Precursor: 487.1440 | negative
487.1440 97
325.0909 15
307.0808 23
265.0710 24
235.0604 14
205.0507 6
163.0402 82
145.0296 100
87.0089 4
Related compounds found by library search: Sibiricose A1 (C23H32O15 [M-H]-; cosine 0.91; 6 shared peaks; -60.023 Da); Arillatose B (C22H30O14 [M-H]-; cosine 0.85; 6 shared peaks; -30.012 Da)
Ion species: [M-H]-
Predicted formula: C21H28O13
Which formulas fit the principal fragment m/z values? 265.0710 C13H13O6-, 163.0402 C9H7O3-, 145.0296 C9H5O2-
Which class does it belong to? Cinnamic acids and derivatives / Hydroxycinnamic acids and derivatives
Any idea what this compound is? alpha-D-Glucopyranoside, beta-L-fructofuranosyl 6-O-[(2E)-3-(4-hydroxyphenyl)-1-oxo-2-propen-1-yl]-
Assigned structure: O=C(C=Cc1ccc(O)cc1)OCC1OC(OC2(CO)OC(CO)C(O)C2O)C(O)C(O)C1O
MS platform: Orbitrap ID-X
Collision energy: 20% (normalized)
